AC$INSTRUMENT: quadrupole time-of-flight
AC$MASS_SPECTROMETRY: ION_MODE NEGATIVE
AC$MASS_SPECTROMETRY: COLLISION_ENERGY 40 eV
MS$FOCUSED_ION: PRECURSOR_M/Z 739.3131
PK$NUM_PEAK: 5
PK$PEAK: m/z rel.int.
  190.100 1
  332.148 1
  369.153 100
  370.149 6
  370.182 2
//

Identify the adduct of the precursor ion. [2M-H]-
Candidate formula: C20H20F2N4O
Proposed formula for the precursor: C40H39F4N8O2-
